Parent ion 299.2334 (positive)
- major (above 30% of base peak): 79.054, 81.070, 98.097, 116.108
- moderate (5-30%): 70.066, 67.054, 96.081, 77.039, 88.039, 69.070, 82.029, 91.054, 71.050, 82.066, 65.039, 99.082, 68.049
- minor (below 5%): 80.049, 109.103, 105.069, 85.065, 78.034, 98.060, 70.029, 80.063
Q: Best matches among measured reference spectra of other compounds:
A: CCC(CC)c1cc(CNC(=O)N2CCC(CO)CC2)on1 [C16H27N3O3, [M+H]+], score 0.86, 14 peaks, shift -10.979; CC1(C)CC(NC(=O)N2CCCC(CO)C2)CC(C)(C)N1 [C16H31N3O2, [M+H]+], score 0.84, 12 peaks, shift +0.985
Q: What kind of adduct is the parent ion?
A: [M+H]+
Q: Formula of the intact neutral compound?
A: C16H30N2O3
Q: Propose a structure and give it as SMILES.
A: CCC1(CC)C(NC(=O)N2CCCC(CO)C2)CC1OC
Q: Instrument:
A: Bruker timsTOF Pro 2
Q: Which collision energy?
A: 60 eV
Q: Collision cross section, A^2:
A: 172.8
